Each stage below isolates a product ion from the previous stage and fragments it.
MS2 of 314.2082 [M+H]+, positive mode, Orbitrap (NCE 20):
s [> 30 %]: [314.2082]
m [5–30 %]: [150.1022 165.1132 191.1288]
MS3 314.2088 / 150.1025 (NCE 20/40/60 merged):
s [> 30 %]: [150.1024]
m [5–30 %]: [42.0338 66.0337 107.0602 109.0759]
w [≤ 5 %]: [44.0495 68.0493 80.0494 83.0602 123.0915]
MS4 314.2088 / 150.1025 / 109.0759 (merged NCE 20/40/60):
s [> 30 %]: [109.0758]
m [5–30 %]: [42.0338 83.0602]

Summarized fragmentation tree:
C16H24N7+, minus C8H12N4 gives C8H12N3+, minus C2H3N gives C6H9N2+
1. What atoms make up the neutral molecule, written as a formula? C16H23N7
2. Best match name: 6-[4-(2,6-Dimethylpyrimidin-4-yl)piperazin-1-yl]-N,N-dimethylpyridazin-3-amine
3. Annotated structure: Cc1cc(N2CCN(c3ccc(N(C)C)nn3)CC2)nc(C)n1
